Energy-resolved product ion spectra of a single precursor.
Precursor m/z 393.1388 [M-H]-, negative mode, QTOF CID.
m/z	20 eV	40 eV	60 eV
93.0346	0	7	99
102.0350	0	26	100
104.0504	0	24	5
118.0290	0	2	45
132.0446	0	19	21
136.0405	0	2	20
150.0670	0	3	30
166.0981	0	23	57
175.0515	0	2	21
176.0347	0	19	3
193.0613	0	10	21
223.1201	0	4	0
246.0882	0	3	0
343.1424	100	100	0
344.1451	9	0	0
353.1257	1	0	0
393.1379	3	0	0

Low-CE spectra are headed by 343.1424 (C17H19N4O4-); high-CE spectra are headed by 102.0350 (C7H4N-).
Key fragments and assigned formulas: 343.1424 C17H19N4O4-; 193.0613 C9H9N2O3-; 176.0347 C9H6NO3-; 175.0515 C9H7N2O2-; 166.0981 C8H12N3O-; 150.0670 C7H8N3O-; 136.0405 C7H6NO2-; 132.0446 C8H6NO-. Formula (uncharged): C18H20F2N4O4. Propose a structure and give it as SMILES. Cc1noc(C2CCN(C(=O)CNC(=O)c3ccccc3OC(F)F)CC2)n1.
